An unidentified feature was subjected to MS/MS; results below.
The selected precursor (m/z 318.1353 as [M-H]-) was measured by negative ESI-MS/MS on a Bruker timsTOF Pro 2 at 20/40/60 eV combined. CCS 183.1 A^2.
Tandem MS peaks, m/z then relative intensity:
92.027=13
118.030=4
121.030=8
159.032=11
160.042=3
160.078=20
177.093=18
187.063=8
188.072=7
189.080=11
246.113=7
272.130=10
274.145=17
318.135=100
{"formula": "C17H21NO5", "smiles": "O1CCCC1COc1ccc(C(=O)N2CCCC2C(=O)O)cc1"}
